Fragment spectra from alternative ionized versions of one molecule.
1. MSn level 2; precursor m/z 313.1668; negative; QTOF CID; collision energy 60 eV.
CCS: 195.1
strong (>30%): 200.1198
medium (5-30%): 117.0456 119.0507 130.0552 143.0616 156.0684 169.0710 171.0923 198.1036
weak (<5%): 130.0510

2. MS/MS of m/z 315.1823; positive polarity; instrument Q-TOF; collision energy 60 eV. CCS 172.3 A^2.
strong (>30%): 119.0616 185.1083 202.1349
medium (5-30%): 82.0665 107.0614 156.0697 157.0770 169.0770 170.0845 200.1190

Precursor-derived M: 314.1741 from 313.1668 as [M-H]-; 314.1750 from 315.1823 as [M+H]+.
1. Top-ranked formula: C17H22N4O2
2. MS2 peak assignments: from the [M-H]- precursor, 200.1198 C12H14N3-, 198.1036 C12H12N3-, 156.0684 C10H8N2-, 143.0616 C9H7N2-, 130.0552 C8H6N2-
3. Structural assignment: CCC(=O)NCC(=O)N1CCC(c2nc3ccccc3[nH]2)CC1
4. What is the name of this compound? N-{2-[4-(1H-1,3-benzodiazol-2-yl)piperidin-1-yl]-2-oxoethyl}propanamide
